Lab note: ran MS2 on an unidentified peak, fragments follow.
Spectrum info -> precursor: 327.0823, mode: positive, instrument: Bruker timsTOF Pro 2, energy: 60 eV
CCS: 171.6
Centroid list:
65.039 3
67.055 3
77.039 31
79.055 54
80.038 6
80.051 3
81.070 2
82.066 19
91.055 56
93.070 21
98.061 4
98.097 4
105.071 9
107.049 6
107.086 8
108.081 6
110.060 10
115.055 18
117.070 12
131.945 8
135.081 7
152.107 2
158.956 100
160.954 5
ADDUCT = [M+H]+
NEUTRAL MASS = 326.0742
PRECURSOR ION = C13H20BrN4O+
FRAGMENTS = 158.956 C4H4BrN2+, 93.070 C7H9+, 91.055 C7H7+, 79.055 C6H7+, 77.039 C6H5+
FORMULA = C13H19BrN4O
RDBE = 6
GROUPS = amide; primary amine; pyrazole; aryl bromide
SMILES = c1(Br)cn[nH]c1CNC(=O)C1CC12CCC(N)CC2
